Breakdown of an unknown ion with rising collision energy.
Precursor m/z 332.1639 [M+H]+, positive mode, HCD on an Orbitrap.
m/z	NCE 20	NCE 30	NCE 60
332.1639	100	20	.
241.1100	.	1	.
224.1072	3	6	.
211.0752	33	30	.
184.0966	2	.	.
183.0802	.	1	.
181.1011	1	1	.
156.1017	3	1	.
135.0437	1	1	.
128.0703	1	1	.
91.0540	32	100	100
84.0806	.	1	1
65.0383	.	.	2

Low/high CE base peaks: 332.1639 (C22H22NO2+) / 91.0540 (C7H7+).
Top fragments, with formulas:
211.0752 C14H11O2+, 91.0540 C7H7+
Formula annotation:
C22H21NO2
Give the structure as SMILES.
CN(Cc1ccccc1)C(=O)c1ccc(OCc2ccccc2)cc1
Identity:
N-benzyl-4-(benzyloxy)-N-methylbenzamide
